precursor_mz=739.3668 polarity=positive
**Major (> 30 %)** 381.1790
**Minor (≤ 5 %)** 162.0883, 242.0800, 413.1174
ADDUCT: [2M+Na]+
FORMULA: C20H26N2O4
FRAGMENTS: 381.1790 C20H26N2NaO4+
SMILES: c1ccc2c(c1)CC(CCC(=O)N1CCCCC1CCC(=O)O)C(=O)N2
INSTRUMENT: Bruker timsTOF Pro 2
COLLISION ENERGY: stepped 20/40/60 eV
CCS: 262.7
